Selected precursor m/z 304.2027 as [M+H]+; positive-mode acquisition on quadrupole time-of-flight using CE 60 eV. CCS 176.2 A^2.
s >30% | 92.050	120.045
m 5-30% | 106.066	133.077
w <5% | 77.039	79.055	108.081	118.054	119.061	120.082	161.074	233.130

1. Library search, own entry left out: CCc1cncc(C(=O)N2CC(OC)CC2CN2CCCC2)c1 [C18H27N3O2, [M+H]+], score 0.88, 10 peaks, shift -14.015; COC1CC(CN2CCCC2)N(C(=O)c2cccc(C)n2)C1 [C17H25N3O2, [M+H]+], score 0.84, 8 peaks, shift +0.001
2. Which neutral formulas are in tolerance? C10H25N9S (+0.2 ppm), C14H26FN3O3 (-1.3 ppm), C17H25N3O2 (+2.5 ppm), C12H26ClN7 (+5.3 ppm), C12H23F2N7 (-9.5 ppm); 10 CHNOPSFCl formulas within 10 ppm
3. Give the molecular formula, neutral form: C17H25N3O2
4. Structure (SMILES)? COC1CC(CN2CCCC2)N(C(=O)c2cncc(C)c2)C1
